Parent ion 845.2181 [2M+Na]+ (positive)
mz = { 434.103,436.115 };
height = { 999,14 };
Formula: C22H21NO5S
Instrument: Bruker timsTOF Pro 2
Collision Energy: 40 eV
Ccs: 264.1
